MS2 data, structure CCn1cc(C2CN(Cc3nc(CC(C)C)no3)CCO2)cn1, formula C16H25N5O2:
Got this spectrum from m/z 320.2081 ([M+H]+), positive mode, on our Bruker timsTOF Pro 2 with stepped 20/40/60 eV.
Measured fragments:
HIGH (over 30%): 194.1297 [C10H16N3O+], 109.0766 [C6H9N2+] | MID (5 to 30%): 320.2086 [C16H26N5O2+], 123.0922 [C7H11N2+], 182.1290 [C9H16N3O+], 181.1218, 95.0610 [C5H7N2+], 81.0452 [C4H5N2+]
